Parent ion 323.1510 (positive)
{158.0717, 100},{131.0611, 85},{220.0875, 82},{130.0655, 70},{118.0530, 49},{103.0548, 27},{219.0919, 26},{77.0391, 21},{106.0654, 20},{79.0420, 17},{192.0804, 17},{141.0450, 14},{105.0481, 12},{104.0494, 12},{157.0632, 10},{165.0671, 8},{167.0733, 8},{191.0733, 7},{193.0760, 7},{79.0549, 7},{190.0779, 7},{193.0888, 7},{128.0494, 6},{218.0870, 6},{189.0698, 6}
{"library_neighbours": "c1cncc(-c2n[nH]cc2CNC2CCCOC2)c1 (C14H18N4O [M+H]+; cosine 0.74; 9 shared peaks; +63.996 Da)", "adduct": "[M+H]+", "neutral_mass": "322.1430", "candidate_formulas": "C18H18N4O2 (+2.3 ppm), C13H24FN2O4P (-6.4 ppm), C13H18F4N4O (+6.4 ppm), C15H22N4O2S (-8.1 ppm), C11H23N4O5P (+9.7 ppm); 39 CHNOPSFCl formulas within 10 ppm", "formula": "C18H18N4O2", "fragments": "158.0717 C9H8N3+, 130.0655 C9H8N+, 103.0548 C8H7+", "smiles": "COC(=O)c1cc(NCc2c[nH]nc2-c2cccnc2)ccc1C", "instrument": "Bruker timsTOF Pro 2", "collision_energy": "60 eV", "ccs": "172.3"}
